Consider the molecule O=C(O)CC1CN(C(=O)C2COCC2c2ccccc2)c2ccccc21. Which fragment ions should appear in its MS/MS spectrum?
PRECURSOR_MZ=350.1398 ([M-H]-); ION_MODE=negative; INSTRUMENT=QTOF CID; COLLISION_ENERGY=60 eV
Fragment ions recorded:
mz,intensity,formula
115.0546,46,C9H7-
116.0509,621,C8H6N-
130.0658,999,C9H8N-
132.0816,198,C9H10N-
141.0719,45,C11H9-
143.0492,375,C10H7O-
144.0441,60,C9H6NO-
157.0678,74,
CCS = 190.1
